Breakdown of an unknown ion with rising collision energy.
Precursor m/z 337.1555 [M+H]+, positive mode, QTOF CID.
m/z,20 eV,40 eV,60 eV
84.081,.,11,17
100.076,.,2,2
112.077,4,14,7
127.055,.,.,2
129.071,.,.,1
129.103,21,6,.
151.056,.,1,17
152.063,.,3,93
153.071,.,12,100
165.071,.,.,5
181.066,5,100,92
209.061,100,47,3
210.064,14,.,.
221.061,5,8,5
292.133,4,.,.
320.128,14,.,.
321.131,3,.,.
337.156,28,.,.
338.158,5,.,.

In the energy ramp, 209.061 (C14H9O2+) starts as the base peak and 153.071 (C12H9+) ends as it.
Formula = C20H20N2O3
Smiles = NC(=O)C1CCCN(C(=O)Cc2cc3c(ccc4ccccc43)o2)C1
